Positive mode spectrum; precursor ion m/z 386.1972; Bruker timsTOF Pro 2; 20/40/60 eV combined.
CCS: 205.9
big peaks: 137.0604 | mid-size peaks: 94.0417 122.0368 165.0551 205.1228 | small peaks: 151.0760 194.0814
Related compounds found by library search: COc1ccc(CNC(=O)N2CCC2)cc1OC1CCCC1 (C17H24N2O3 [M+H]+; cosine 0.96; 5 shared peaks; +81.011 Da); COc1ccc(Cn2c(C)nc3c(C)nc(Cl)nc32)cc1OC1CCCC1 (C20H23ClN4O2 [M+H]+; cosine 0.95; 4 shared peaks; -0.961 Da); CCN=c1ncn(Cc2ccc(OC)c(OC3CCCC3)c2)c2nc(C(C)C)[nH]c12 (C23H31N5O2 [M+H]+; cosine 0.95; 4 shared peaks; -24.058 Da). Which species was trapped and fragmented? [M+H]+. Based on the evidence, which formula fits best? C22H27NO5. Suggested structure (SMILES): O(C)c1cc(OC)cc(C(=O)NCc2ccc(OC3CCCC3)c(OC)c2)c1.
